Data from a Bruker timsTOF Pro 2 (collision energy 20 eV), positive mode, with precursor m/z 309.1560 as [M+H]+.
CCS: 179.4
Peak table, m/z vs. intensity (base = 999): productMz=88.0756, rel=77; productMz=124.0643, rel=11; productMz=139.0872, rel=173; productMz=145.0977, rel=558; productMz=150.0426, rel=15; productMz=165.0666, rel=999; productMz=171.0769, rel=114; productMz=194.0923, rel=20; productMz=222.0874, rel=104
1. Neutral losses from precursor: C4H9NO (morpholine) to 222.0874
2. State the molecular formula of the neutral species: C14H20N4O4
3. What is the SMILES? COc1ncc(C)cc1NC(=O)NCC(=O)N1CCOCC1
4. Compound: 3-(2-methoxy-5-methylpyridin-3-yl)-1-[2-(morpholin-4-yl)-2-oxoethyl]urea
